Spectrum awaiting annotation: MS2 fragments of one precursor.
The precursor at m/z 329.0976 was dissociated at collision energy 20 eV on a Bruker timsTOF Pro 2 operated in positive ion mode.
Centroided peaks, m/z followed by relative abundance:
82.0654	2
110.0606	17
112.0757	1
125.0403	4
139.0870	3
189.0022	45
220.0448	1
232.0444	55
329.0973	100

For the [M+H]+ case the neutral comes to 329.0976 - 1.0073 = 328.0903 Da.
Mass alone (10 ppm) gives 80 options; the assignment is C14H17FN2O4S, error +3.1 ppm, RDBE 7.
Fragment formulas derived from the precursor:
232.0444 C9H11FNO3S+, loss of C5H7NO
189.0022 C7H6FO3S+, loss of C7H12N2O
139.0870 C7H11N2O+, loss of C7H7FO3S
125.0403 C7H6FO+, loss of C7H12N2O3S
110.0606 C6H8NO+, loss of C8H10FNO3S
Hit: N-[(3,5-dimethyl-1,2-oxazol-4-yl)methyl]-4-fluoro-3-methoxy-N-methylbenzene-1-sulfonamide, C14H17FN2O4S, O=S(=O)(c1ccc(F)c(OC)c1)N(C)Cc1c(C)noc1C
